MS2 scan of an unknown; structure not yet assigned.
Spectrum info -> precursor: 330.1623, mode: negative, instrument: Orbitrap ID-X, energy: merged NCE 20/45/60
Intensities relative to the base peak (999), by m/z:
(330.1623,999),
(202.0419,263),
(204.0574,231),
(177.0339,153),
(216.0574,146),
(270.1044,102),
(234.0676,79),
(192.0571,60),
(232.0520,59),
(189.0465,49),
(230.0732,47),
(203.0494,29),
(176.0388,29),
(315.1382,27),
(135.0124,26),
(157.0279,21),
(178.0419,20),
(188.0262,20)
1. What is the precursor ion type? [M-H]-
2. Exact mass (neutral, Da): 331.1696
3. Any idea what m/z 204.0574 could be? C10H7FN3O-
4. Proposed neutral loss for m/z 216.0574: C7H14O
5. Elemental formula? C18H22FN3O2
6. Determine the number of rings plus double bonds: 9
7. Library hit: 8-fluoro-7-methoxy-N-{6-oxaspiro[4.5]decan-9-yl}quinazolin-4-amine
8. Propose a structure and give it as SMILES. C1COC2(CCCC2)CC1Nc1ncnc2c(F)c(OC)ccc12
